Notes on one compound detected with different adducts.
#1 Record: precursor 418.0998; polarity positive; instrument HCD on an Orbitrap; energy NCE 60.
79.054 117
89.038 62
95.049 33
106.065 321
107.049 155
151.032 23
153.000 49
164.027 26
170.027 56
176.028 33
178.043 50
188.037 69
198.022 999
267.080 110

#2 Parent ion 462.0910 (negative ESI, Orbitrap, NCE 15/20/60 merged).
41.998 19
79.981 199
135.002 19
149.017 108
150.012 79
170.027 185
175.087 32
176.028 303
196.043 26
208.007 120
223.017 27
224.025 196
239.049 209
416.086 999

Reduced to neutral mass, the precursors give 417.0925 from 418.0998 as [M+H]+; 417.0928 from 462.0910 as [M+HCOO]-.
Elemental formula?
C18H19N5O3S2
Annotated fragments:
from the [M+H]+ precursor, 267.080 C12H15N2O3S+, 198.022 C8H8NO3S+, 170.027 C7H8NO2S+, 106.065 C7H8N+, 89.038 C7H5+
Annotated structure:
c1nc(N2CCN(C(=O)c3cc(S(N)(=O)=O)ccc3C)CC2)c2ccsc2n1
